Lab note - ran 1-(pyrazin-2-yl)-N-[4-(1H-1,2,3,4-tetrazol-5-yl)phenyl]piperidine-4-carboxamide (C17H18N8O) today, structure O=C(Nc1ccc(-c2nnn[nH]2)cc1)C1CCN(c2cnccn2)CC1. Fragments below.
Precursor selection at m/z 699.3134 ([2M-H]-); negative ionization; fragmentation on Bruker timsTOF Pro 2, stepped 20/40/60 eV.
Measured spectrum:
M/Z	I(rel)
321.1474	0.24
349.1538	1.00
CCS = 276.4
